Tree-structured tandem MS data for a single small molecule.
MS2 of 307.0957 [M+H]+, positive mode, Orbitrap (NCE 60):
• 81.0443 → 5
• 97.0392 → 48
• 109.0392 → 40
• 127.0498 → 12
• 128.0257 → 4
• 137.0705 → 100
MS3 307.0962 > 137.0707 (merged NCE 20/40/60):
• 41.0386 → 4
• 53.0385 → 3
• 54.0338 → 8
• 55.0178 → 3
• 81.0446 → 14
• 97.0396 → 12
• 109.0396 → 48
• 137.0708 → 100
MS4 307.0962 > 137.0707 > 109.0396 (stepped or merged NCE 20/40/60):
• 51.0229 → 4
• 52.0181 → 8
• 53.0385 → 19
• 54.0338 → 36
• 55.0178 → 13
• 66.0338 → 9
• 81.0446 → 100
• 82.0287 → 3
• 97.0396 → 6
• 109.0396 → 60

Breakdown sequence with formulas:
C14H16ClN4O2+ -(C7H7ClN2O)-> C7H9N2O+ -(C2H4)-> C5H5N2O+
Question: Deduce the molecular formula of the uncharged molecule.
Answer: C14H15ClN4O2
Question: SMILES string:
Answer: O=C(NCCCn1ncccc1=O)Nc1ccc(Cl)cc1
